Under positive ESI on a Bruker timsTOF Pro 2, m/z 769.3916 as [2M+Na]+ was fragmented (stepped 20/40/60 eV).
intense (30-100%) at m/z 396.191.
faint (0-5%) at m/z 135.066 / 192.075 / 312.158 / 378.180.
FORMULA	C20H27N3O4
SMILES	Cc1ccc(C(C)C)c(OC(C)C(=O)N2CCOC(c3noc(C)n3)C2)c1
